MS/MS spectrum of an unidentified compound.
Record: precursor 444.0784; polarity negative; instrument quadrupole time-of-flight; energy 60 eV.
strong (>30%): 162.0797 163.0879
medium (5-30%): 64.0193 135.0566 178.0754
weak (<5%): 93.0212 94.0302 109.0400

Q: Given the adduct [M-H]-, what is the neutral mass? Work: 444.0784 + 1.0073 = 445.0857 Da.
Considering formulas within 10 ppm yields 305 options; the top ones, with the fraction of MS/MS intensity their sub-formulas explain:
C13H15F4N5O8 0.0 ppm, 100%
C23H11N9S -0.3 ppm, 100%
C21H20ClN3O4S -1.4 ppm, 100%
Fragment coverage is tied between C21H20ClN3O4S and C23H11N9S; the assignment is C21H20ClN3O4S (-1.4 ppm, RDBE 13).
My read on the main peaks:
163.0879 C9H11N2O-, loss of C12H8ClNO3S
135.0566 C7H7N2O-, loss of C14H12ClNO3S
64.0193 C4H2N-, loss of C17H17ClN2O4S
For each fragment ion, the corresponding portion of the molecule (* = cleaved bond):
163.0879 *c1c[nH]c(C(=O)N2CCCC2)c1
64.0193 *c1c[nH]c(*)c1
Conclusion: N-[4-(2-chlorophenoxy)phenyl]-5-(pyrrolidine-1-carbonyl)-1H-pyrrole-3-sulfonamide, C21H20ClN3O4S, c1cc(Oc2ccccc2Cl)ccc1NS(=O)(=O)c1c[nH]c(C(=O)N2CCCC2)c1.
